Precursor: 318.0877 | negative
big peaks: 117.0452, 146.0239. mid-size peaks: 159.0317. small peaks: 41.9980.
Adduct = [M-H]-
Candidate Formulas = C18H13N3O3 (-2.2 ppm), C11H18F4NO3P (-3.3 ppm), C11H13N9OS (-4.4 ppm); 31 CHNOPSFCl formulas within 5 ppm
Formula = C18H13N3O3
Fragments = 159.0317 C9H5NO2-; 146.0239 C8H4NO2-; 117.0452 C7H5N2-
Diagnostic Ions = 41.9980 = cyanate
Groups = amide; imide; nitrile; benzene ring
Smiles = O=C(Nc1ccccc1C#N)C(C)N1C(=O)c2ccccc2C1=O
Instrument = Orbitrap ID-X
Collision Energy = NCE 60
